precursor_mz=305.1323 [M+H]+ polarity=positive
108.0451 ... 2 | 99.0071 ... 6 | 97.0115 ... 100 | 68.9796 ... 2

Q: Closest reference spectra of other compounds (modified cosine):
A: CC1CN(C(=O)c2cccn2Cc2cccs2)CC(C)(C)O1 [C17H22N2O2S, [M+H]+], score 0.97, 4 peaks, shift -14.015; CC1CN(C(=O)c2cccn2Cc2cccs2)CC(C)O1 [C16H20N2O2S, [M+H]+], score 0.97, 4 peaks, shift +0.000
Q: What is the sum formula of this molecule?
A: C16H20N2O2S
Q: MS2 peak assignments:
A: 97.0115 C5H5S+
Q: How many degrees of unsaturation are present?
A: 8
Q: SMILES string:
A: c1cc(C(=O)N2CCOC(C)(C)C2)n(Cc2cccs2)c1
Q: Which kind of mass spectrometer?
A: Bruker timsTOF Pro 2
Q: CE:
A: 60 eV
Q: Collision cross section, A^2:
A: 167.3
